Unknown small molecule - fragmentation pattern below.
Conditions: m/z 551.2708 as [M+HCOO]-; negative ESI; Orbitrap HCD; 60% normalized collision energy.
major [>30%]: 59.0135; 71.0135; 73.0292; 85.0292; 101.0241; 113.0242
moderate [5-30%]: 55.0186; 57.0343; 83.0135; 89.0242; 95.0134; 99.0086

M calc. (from [M+HCOO]-): 551.2708 - 44.9982 = 506.2726 Da
5 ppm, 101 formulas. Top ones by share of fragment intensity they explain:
C18H35FN10O6 +0.2 ppm, 100%
C24H42O11 -0.2 ppm, 100%
C24H33F3N8O -0.7 ppm, 100%
C30H44Cl2O2 +1.5 ppm, 100%
Coverage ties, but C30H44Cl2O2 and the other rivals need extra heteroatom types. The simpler C24H42O11 is right (-0.2 ppm; RDBE 4).
Given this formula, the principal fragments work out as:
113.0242 C5H5O3-, loss of C20H38O10; hexuronic-acid or hexose ring fragment
101.0241 C4H5O3-, loss of C21H38O10
99.0086 C4H3O3-, loss of C21H40O10
85.0292 C4H5O2-, loss of C21H38O11
83.0135 C4H3O2-, loss of C21H40O11
73.0292 C3H5O2-, loss of C22H38O11
71.0135 C3H3O2-, loss of C22H40O11
59.0135 C2H3O2-, loss of C23H40O11; acetate or sugar cross-ring ion
55.0186 C3H3O-, loss of C22H40O12
Chemotaxonomic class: Prenol lipids / Terpene glycosides
Record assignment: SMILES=CC(O)C=CC1C(C)CC(OC2OC(COC3OCC(O)(CO)C3O)C(O)C(O)C2O)CC1(C)C; formula=C24H42O11
